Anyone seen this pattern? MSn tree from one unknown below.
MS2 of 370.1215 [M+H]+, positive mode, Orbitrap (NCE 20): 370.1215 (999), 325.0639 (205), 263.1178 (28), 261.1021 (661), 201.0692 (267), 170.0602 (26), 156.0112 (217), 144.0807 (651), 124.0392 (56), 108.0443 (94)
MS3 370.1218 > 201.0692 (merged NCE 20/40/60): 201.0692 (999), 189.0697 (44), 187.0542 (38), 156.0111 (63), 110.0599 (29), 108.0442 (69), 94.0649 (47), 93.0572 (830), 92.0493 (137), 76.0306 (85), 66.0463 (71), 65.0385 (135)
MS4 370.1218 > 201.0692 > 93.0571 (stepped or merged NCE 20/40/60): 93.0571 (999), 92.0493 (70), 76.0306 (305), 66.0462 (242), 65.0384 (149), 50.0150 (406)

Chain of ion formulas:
C19H20N3O3S+ -(C11H7NO)-> C8H13N2O2S+ -(C2H6NO2S)-> C6H7N+
Molecular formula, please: C19H19N3O3S
Identify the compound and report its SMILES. CCNS(=O)(=O)c1ccc(NC(=O)Nc2cccc3ccccc23)cc1
What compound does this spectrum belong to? N-ethyl-4-[(naphthalen-1-ylcarbamoyl)amino]benzenesulfonamide
